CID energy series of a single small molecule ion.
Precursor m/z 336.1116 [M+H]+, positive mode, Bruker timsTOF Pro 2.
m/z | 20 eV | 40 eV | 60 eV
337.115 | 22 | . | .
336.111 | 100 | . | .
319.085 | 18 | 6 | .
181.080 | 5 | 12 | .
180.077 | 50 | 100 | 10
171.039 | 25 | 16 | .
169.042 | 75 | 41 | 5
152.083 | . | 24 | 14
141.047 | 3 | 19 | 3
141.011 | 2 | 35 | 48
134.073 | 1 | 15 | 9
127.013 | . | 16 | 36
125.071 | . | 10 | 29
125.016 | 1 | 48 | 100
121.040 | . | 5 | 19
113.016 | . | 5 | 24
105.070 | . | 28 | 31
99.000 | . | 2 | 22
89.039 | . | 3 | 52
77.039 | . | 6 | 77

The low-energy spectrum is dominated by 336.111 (C16H19ClN3O3+), the high-energy spectrum by 125.016 (C7H6Cl+).
{"formula": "C16H18ClN3O3", "smiles": "c1cc(OCC)c(CNc2cnc(OC)c(C(N)=O)c2)cc1Cl", "name": "5-{[(5-chloro-2-ethoxyphenyl)methyl]amino}-2-methoxypyridine-3-carboxamide"}
